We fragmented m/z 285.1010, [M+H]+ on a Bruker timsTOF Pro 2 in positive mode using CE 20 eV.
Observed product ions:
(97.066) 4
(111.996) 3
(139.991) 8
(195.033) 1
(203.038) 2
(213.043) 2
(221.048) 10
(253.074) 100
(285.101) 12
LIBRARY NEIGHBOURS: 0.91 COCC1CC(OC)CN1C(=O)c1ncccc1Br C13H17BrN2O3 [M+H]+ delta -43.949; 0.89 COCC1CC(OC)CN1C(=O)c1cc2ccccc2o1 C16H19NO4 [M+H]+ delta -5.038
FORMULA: C13H17ClN2O3
FRAGMENTS: 253.074 C12H14ClN2O2+, 221.048 C11H10ClN2O+, 139.991 C6H3ClNO+, 97.066 C6H9O+
SMILES: COCC1CC(OC)CN1C(=O)c1ccc(Cl)cn1
